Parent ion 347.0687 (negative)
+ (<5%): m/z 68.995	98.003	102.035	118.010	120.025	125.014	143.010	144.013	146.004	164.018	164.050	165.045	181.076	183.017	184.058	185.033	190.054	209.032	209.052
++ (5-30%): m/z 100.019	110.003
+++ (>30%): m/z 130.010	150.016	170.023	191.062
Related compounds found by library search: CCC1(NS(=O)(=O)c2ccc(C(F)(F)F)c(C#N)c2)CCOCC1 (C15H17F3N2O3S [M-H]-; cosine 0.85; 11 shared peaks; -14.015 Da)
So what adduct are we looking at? [M-H]-
Formulas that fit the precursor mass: C14H15F3N2O3S (+1.2 ppm), C11H16N4O7S (+5.8 ppm), C14H13ClN6O3 (+6.4 ppm), C12H15ClF2N6S (+7.0 ppm), C12H9FN8O4 (+8.3 ppm); 116 CHNOPSFCl formulas within 10 ppm
Empirical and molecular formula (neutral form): C14H15F3N2O3S
Precursor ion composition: C14H14F3N2O3S-
Annotate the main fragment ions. 170.023 C8H3F3N-, 150.016 C8H2F2N-, 130.010 C8HFN-, 102.035 C7H4N-, 100.019 C7H2N-
Resolved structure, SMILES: c1c(S(=O)(=O)NC2CCC(OC)C2)ccc(C(F)(F)F)c1C#N
Which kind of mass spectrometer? Bruker timsTOF Pro 2
Collision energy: 60 eV
Collision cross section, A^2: 170.9
